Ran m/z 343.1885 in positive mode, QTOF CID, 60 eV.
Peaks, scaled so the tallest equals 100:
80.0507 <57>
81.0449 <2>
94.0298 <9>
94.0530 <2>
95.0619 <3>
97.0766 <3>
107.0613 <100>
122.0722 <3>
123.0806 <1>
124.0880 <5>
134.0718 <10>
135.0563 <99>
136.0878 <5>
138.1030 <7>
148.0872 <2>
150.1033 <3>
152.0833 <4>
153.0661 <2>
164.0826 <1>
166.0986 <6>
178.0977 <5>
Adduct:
[M+H]+
Calc. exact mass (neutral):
342.1804
Neutral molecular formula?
C17H22N6O2
Equivalents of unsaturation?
10
Report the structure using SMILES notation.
c1nc(C)nc(C)c1C(=O)N1CCOC(c2ccnc(N(C)C)n2)C1
